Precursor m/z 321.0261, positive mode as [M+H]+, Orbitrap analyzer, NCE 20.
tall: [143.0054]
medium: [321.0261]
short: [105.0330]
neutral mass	320.0186
formula	C15H10ClFN2OS
fragments	143.0054 C7H5ClF+
groups	thioether, benzene ring, aryl fluoride, aryl chloride
smiles	C(Sc1nnc(-c2ccccc2)o1)c1c(F)cccc1Cl
